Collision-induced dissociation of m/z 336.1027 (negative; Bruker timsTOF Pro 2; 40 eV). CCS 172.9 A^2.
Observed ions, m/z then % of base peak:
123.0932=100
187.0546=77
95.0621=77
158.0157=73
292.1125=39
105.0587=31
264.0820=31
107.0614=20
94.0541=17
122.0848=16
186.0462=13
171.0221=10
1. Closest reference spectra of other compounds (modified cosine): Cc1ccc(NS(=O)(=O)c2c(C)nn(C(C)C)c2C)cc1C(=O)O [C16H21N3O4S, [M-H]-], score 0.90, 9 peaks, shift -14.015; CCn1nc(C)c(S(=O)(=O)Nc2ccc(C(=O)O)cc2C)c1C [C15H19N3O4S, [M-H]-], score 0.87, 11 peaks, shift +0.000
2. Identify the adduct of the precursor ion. [M-H]-
3. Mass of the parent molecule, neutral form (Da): 337.1096
4. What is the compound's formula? C15H19N3O4S
5. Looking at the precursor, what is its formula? C15H18N3O4S-
6. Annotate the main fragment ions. 187.0546 C7H11N2O2S-; 123.0932 C7H11N2-; 95.0621 C5H7N2-
7. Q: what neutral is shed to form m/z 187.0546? C8H7NO2
8. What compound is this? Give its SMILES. CCn1nc(C)c(S(=O)(=O)Nc2ccc(C)c(C(=O)O)c2)c1C
